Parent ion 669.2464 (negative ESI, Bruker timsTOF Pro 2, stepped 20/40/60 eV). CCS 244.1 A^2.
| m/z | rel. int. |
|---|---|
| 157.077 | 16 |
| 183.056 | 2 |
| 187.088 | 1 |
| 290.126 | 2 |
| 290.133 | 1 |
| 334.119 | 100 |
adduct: [2M-H]-
formula: C19H17N3O3
precursor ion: C38H33N6O6-
smiles: O=C(Cc1cnn(-c2ccccc2)c1)NCc1cccc(C(=O)O)c1
